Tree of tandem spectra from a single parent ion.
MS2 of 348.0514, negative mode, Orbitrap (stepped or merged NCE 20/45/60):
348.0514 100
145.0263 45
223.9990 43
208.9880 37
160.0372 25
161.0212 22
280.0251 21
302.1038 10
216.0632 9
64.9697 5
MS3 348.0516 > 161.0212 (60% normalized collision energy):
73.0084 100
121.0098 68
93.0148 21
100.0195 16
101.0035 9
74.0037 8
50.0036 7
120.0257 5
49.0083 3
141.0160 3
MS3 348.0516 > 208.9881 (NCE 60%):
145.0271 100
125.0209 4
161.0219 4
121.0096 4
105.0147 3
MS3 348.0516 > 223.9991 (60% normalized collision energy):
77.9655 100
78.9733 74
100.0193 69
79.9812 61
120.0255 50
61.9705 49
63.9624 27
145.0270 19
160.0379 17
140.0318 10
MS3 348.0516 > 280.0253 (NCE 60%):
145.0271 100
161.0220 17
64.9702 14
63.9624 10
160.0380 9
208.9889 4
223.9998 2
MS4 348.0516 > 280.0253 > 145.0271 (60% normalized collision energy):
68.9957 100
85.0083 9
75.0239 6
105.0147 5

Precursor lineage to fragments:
C14H13F3NO4S- -(CH5FO2)-> C13H8F2NO2S-
adduct	[M-H]-
formula	C14H14F3NO4S
smiles	CC(O)(CNS(=O)(=O)c1ccc(C(F)(F)F)cc1)c1ccco1
